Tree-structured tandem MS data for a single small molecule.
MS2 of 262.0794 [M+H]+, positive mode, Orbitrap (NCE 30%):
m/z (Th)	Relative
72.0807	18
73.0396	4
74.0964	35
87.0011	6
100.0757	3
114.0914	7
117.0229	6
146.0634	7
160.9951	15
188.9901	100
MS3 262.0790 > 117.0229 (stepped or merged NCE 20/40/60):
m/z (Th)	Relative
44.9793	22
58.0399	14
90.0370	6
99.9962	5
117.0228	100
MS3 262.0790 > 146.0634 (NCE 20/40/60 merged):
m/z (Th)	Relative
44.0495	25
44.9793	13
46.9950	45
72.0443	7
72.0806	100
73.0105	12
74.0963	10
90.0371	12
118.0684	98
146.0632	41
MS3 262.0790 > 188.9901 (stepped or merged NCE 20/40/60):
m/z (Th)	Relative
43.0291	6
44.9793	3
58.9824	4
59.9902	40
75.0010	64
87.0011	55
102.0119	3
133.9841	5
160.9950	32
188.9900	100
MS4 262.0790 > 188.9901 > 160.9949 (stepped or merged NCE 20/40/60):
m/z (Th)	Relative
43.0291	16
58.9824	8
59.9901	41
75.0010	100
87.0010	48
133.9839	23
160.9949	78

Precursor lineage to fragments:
C8H16N5OS2+ -(C6H11NOS)-> C2H5N4S+
C8H16N5OS2+ -(C2H4N4S)-> C6H12NOS+
C8H16N5OS2+ -(C4H11N)-> C4H5N4OS2+ -(CO)-> C3H5N4S2+
1. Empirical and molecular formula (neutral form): C8H15N5OS2
2. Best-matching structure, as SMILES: CCN(CC)C(=O)CSc1n[nH]c(=S)n1N
